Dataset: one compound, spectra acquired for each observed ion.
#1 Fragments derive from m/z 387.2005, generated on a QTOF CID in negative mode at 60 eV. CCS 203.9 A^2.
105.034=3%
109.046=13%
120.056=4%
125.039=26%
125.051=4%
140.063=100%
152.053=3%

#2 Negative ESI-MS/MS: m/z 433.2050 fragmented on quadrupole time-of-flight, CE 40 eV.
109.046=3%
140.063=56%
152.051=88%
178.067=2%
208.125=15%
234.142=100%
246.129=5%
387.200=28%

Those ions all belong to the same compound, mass 388.2078 from 387.2005 as [M-H]-; 388.2068 from 433.2050 as [M+HCOO]-.
{"formula": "C21H26F2N4O", "fragments": "from the [M+HCOO]- precursor, 387.200 C21H25F2N4O-, 234.142 C13H17FN3-, 208.125 C11H15FN3-, 152.051 C8H7FNO-, 140.063 C6H7FN3-", "smiles": "C1CC(C(C)NC(=O)c2ccc(F)c(C)c2)CCN1c1ncnc(CC)c1F"}
